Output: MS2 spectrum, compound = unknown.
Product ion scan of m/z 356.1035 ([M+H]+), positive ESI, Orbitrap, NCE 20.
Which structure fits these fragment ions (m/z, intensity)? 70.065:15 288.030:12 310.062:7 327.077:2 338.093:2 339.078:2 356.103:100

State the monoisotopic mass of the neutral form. 355.0966. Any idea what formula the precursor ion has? C16H17F3N3OS+. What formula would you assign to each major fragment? 310.062 C14H11F3N3S+; 288.030 C15H8F2NOS+; 70.065 C4H8N+. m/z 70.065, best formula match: C4H8N+. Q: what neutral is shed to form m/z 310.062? C2H6O. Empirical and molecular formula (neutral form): C16H16F3N3OS. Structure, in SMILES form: Cc1sc(-c2ccc(C(F)(F)F)cc2)nc1C(=O)N1CCC(N)C1.
